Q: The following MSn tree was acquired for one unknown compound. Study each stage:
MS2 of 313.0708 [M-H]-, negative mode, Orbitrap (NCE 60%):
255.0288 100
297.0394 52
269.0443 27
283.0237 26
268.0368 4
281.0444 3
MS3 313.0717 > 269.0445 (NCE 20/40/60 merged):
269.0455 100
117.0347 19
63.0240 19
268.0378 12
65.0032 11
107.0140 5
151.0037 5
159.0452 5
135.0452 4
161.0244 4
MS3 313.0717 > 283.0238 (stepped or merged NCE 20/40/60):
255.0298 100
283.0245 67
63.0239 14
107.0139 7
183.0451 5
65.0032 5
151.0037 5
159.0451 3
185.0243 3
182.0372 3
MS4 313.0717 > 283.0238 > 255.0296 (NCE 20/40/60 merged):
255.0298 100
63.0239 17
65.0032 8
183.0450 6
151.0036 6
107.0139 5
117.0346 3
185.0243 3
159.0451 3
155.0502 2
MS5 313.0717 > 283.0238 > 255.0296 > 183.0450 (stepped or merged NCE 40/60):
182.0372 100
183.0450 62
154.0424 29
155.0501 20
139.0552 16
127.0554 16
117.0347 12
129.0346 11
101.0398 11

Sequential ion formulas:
C17H13O6- -(C2H4O)-> C15H9O5-
C17H13O6- -(C2H6)-> C15H7O6- -(CO)-> C14H7O5-
Q: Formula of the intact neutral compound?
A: C17H14O6
Q: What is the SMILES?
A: COc1cc(O)c2c(=O)cc(-c3ccc(O)c(OC)c3)oc2c1
Q: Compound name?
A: Velutin
